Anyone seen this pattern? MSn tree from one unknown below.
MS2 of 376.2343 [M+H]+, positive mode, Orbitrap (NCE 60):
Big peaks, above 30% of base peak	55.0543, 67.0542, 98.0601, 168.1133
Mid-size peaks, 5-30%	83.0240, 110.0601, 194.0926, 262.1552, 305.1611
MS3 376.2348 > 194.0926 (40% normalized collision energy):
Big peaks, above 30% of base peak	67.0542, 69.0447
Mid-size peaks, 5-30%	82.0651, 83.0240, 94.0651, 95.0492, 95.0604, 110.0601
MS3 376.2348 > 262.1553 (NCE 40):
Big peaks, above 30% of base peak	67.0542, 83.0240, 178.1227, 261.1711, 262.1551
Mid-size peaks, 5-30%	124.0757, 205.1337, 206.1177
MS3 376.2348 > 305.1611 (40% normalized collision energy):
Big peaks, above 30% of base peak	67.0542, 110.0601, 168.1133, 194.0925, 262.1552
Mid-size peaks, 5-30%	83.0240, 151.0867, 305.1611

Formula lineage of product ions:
C19H30N5O3+ -(C10H18N2O)-> C9H12N3O2+
C19H30N5O3+ -(C5H10N2O)-> C14H20N3O2+
C19H30N5O3+ -(C4H9N)-> C15H21N4O3+
1. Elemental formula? C19H29N5O3
2. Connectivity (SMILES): Cc1noc(C2CCN(C(=O)C3CCN(C(=O)N4CCCC4)CC3)CC2)n1
